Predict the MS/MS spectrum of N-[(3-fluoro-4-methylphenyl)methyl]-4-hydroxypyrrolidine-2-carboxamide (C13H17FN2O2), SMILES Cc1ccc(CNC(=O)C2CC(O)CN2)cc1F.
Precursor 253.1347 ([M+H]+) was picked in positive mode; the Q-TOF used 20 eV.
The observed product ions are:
68.050 → 3 C4H6N+; 86.060 → 100 C4H8NO+; 123.061 → 25 C8H8F+; 140.087 → 3 C8H11FN+; 208.114 → 11 C12H15FNO+; 253.135 → 31 C13H18FN2O2+.
